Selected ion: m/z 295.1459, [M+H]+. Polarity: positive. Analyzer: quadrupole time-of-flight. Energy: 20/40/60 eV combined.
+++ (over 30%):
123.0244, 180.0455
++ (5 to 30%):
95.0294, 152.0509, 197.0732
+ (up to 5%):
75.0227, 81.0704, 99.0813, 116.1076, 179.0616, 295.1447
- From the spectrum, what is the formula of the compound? C15H19FN2O3
- What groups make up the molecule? amide, benzene ring, aryl fluoride
- What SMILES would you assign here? CC1(NC(=O)CNC(=O)c2cccc(F)c2)CCOCC1
- What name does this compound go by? 2-[(3-fluorophenyl)formamido]-N-(4-methyloxan-4-yl)acetamide
